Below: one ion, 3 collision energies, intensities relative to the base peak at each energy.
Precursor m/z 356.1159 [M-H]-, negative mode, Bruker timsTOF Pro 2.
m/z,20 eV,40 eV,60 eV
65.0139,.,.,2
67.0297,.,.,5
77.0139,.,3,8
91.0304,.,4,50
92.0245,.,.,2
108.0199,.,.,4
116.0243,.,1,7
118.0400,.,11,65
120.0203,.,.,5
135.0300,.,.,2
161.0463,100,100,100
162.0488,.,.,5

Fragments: 161.0463 C7H5N4O-, 118.0400 C6H4N3-
Formula: C20H15N5O2
Smiles: NC(=O)c1cnn2c(C(=O)Nc3ccccc3-c3ccccc3)ccnc12
